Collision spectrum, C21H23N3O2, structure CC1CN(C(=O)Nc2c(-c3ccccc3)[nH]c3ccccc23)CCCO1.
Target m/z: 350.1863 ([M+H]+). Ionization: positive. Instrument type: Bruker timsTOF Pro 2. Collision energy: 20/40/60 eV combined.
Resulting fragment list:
72.0814 (11.8); 98.0968 (7.2); 116.1075 (100.0); 142.0869 (3.5); 206.0845 (3.5); 207.0916 (3.2); 235.0873 (4.2); 350.1869 (13.1)
Collision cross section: 184.6
